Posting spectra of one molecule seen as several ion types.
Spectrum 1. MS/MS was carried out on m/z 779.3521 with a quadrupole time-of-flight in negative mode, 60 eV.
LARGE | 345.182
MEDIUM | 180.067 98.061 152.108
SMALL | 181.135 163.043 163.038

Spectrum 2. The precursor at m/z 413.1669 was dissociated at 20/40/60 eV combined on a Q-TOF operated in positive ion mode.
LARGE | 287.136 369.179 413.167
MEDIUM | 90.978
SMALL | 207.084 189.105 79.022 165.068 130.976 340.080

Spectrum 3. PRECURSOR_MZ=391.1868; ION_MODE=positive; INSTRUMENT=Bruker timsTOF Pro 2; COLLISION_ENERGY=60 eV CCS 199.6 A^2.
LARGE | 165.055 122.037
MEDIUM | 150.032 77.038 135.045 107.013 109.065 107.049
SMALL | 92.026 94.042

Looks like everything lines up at 390.1797 from 779.3521 as [2M-H]-; 390.1777 from 413.1669 as [M+Na]+; 390.1795 from 391.1868 as [M+H]+ neutral.
Q: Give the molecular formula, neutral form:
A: C20H26N2O6
Q: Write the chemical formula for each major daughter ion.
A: from the [M+H]+ precursor, 165.055 C9H9O3+; 135.045 C8H7O2+; 122.037 C7H6O2+; 107.013 C6H3O2+; 77.038 C6H5+
Q: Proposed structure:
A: C(=O)(c1ccc(OC)cc1OC)N1CCC(NC(=O)C2(C(=O)O)CCC2)CC1
